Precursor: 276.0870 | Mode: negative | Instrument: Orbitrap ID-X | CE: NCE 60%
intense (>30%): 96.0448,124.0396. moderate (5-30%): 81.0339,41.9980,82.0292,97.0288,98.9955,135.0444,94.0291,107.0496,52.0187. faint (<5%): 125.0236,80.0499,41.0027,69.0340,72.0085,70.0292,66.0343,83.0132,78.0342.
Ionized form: [M-H]-
Determine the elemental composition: C14H15NO5
Moieties: carboxylic acid; ketone; carbamate; benzene ring
Structure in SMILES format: O=C(OCc1ccccc1)N1CC(=O)CCC1C(=O)O
